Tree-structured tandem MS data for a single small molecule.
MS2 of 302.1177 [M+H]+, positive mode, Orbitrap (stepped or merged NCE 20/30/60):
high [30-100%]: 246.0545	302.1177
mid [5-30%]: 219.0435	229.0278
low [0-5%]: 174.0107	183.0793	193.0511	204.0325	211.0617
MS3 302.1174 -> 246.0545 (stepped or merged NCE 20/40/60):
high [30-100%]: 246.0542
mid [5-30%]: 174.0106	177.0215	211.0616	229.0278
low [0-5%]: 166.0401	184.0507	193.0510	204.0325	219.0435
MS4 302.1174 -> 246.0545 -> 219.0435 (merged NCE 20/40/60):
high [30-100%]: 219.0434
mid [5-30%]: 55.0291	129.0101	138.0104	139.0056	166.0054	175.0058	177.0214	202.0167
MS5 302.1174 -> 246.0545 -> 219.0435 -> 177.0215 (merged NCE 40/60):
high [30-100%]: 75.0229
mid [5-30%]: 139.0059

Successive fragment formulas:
C15H17ClN5+ -(C4H8)-> C11H9ClN5+ -(CHN)-> C10H8ClN4+ -(CH2N2)-> C9H6ClN2+
formula	C15H16ClN5
smiles	CC(C)(C)n1nc(-c2ccc(Cl)cc2)c2c(N)ncnc21
